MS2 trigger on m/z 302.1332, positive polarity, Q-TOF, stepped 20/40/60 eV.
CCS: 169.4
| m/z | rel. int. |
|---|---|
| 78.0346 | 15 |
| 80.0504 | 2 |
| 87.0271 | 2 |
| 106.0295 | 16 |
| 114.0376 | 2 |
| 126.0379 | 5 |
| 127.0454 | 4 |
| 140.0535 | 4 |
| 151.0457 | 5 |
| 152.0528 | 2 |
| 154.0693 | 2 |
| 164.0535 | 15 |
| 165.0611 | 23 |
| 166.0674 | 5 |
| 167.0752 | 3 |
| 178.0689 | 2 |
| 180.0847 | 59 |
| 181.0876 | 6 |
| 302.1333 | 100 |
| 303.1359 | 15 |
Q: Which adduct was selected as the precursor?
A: [M+H]+
Q: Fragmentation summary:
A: 180.0847 C10H14NS+; 165.0611 C9H11NS+; 106.0295 C6H4NO+
Q: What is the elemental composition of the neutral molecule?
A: C16H19N3OS
Q: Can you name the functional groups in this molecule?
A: amide; pyridine; piperidine; thiazole
Q: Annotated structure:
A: c1cc(C(=O)N2CCCC(c3nc(C)c(C)s3)C2)ccn1
